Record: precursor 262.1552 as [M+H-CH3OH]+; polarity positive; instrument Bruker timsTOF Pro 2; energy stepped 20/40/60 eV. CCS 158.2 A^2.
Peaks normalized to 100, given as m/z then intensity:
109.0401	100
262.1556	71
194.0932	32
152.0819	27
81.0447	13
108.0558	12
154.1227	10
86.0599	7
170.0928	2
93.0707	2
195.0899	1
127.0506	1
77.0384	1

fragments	194.0932 C9H12N3O2+; 152.0819 C7H10N3O+; 109.0401 C5H5N2O+
formula	C15H23N3O3
name	3-(2-methoxycyclopentyl)-4-(2-methyl-1H-imidazole-4-carbonyl)morpholine
smiles	COC1CCCC1C1COCCN1C(=O)c1c[nH]c(C)n1
